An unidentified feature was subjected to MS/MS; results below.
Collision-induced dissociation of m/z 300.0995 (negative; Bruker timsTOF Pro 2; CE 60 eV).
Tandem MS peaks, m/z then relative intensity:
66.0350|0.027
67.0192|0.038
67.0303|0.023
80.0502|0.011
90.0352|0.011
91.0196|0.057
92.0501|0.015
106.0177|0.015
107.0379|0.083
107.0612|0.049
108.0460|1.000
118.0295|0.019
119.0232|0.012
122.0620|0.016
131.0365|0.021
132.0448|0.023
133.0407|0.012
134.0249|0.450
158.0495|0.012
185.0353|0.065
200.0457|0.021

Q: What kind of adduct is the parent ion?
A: [M-H]-
Q: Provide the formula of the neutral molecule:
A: C15H15N3O4
Q: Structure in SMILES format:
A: O=C(O)COc1cccc(NC(=O)c2cnn(C3CC3)c2)c1
